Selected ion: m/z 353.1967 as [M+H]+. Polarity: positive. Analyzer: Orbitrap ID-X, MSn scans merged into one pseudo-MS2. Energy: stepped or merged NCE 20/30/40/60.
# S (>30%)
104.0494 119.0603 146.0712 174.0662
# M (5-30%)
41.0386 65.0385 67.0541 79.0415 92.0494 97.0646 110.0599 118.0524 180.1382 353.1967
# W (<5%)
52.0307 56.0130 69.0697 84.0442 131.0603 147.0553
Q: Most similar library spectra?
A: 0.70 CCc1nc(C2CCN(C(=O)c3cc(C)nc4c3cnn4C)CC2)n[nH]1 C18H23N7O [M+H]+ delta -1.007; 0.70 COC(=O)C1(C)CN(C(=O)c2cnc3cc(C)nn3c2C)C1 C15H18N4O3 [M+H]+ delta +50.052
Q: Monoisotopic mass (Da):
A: 352.1899
Q: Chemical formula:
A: C20H24N4O2
Q: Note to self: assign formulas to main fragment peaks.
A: 174.0662 C9H8N3O+; 146.0712 C8H8N3+; 119.0603 C7H7N2+; 104.0494 C7H6N+; 79.0415 C5H5N+
Q: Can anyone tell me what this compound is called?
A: 2-{[1-(2,2-dimethylcyclopropanecarbonyl)piperidin-4-yl]oxy}-5-(pyridin-4-yl)pyrimidine
Q: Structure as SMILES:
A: c1(-c2ccncc2)cnc(OC2CCN(C(=O)C3CC3(C)C)CC2)nc1
